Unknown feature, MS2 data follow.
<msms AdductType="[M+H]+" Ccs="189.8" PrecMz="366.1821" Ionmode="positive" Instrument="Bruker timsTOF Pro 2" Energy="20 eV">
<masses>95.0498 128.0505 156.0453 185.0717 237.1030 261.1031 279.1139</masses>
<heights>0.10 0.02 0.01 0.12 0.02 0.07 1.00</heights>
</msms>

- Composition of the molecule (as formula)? C21H23N3O3
- SMILES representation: Cc1ccc(C(CNC(=O)c2ccc3ccccc3n2)N2CCOCC2)o1
